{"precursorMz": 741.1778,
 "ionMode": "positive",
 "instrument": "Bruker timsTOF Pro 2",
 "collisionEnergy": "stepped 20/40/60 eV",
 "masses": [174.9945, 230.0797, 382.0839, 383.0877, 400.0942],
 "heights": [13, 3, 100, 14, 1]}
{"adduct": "[2M+Na]+", "neutral_mass": "359.0940", "formula": "C17H17N3O4S", "smiles": "CCOc1ccc(-c2nonc2NC(=O)c2cccs2)cc1OCC"}
